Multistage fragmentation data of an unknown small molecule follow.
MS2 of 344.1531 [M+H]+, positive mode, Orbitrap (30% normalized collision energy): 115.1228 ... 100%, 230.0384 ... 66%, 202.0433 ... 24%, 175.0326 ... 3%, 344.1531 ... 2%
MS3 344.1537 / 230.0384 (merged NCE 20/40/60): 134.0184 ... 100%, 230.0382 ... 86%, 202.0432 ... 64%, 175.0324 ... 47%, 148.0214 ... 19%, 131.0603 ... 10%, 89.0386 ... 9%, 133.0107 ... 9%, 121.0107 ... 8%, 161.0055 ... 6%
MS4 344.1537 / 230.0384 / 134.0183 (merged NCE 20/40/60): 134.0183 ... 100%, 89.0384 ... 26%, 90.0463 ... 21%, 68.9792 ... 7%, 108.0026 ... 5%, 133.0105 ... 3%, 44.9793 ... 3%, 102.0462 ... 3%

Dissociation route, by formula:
C17H22N5OS+, minus C6H14N2 gives C11H8N3OS+
Based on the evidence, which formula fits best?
C17H21N5OS
Q: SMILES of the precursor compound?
CCN1CCN(C(c2ccccc2)c2sc3ncnn3c2O)CC1
